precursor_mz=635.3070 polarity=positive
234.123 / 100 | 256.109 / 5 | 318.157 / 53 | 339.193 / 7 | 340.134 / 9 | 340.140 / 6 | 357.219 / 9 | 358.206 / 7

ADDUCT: [2M+H]+
NEUTRAL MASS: 317.1488
FORMULA: C15H19N5O3
GROUPS: amide; methoxy; tertiary amine; pyridine; piperazine
SMILES: n1oc(C2CN(C(=O)c3cccnc3OC)CCN2C)nc1C
INSTRUMENT: Bruker timsTOF Pro 2
COLLISION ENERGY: stepped 20/40/60 eV
CCS: 240.2
